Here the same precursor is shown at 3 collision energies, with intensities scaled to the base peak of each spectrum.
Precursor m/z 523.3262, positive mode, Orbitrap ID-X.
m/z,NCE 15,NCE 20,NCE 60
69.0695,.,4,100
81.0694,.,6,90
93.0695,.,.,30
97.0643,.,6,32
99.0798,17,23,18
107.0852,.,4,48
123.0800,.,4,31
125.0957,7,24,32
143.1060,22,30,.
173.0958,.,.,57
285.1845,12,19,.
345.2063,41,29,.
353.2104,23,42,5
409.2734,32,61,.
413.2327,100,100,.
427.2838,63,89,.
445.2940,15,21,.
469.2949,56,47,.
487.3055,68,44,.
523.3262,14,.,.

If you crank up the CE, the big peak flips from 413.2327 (C25H33O5+) to 69.0695 (C5H9+).
Adduct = [M+H]+
Formula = C29H46O8
Smiles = CC(=O)OC1CC2C(=O)C=C3C(CCC4(C)C(C(C)(O)C(O)CCC(C)(C)O)CCC34O)C2(C)CC1O
Name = 3-O-Acetyl-20-hydroxyecdysone
